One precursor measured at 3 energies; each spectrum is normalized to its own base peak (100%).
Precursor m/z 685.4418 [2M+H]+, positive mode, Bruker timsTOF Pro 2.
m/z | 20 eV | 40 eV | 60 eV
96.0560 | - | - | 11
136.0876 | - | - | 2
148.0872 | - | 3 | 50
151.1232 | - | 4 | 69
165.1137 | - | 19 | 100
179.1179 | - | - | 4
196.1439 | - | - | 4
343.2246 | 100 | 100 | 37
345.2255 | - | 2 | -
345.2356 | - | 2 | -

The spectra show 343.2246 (C18H27N6O+) as the strongest signal at low energy, with 165.1137 (C8H13N4+) taking its place at high energy.
Question: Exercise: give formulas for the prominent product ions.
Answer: 343.2246 C18H27N6O+, 165.1137 C8H13N4+, 151.1232 C9H15N2+, 148.0872 C8H10N3+, 96.0560 C4H6N3+
Question: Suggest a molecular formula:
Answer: C18H26N6O
Question: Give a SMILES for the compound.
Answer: CCc1nn(C)c(CC)c1CC(=O)N1CCCC1c1ccc(N)nn1
